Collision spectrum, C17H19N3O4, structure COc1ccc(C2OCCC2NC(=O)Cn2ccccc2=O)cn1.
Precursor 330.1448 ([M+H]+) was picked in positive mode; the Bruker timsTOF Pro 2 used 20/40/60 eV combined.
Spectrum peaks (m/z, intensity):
high, 30-100%: 80.0498	108.0448	136.0399	330.1456 | mid, 5-30%: 78.0341	195.1135 | low, 0-5%: 312.1352
